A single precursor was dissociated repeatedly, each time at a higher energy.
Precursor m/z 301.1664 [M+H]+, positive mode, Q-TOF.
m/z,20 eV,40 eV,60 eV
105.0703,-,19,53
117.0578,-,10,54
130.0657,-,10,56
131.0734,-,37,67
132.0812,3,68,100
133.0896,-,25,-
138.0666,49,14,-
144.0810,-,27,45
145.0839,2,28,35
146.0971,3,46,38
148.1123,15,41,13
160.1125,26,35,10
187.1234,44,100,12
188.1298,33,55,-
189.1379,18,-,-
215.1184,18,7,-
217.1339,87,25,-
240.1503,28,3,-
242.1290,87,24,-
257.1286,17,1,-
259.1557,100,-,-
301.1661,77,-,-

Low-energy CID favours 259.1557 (C14H19N4O+), whereas high-energy CID favours 132.0812 (C9H10N+).
- Assigned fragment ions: 259.1557 C14H19N4O+, 217.1339 C13H17N2O+, 215.1184 C13H15N2O+, 189.1379 C12H17N2+, 188.1298 C12H16N2+, 187.1234 C12H15N2+, 160.1125 C11H14N+, 148.1123 C10H14N+
- Which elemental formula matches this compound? C16H20N4O2
- SMILES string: Cc1ccc(C)c(N2CCN(C(=O)c3noc(C)n3)CC2)c1
